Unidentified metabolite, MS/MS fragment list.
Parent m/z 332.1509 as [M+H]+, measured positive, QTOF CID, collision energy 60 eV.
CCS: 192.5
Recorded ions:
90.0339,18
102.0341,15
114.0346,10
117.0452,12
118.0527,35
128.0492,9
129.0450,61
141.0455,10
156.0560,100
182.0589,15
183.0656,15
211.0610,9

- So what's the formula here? C19H17N5O
- SMILES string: c1cc(-n2ncc(C#N)c2N)ccc1C(=O)Nc1cc(C)cc(C)c1
- Identify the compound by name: 4-(5-amino-4-cyano-1H-pyrazol-1-yl)-N-(3,5-dimethylphenyl)benzamide
